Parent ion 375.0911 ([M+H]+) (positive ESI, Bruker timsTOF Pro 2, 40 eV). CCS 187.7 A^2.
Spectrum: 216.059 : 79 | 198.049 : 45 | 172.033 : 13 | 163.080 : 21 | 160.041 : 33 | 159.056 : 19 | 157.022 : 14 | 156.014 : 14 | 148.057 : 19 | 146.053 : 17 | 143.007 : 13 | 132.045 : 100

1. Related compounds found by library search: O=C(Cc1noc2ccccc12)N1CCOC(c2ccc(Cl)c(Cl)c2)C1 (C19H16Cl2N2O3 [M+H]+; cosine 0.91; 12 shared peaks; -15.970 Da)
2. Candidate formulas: C19H16ClFN2O3 (+1.3 ppm), C13H14N10S2 (-1.6 ppm), C13H17F3O9 (+3.6 ppm); 156 CHNOPSFCl formulas within 10 ppm
3. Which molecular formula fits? C19H16ClFN2O3
4. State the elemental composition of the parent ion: C19H17ClFN2O3+
5. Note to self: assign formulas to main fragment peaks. 216.059 C10H12ClFNO+, 198.049 C10H10ClFN+, 163.080 C10H10FN+
6. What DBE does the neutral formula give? 12
7. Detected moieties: amide; benzene ring; morpholine; aryl fluoride; aryl chloride
8. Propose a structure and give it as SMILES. O1CCN(C(=O)Cc2noc3ccccc23)CC1c1ccc(F)c(Cl)c1
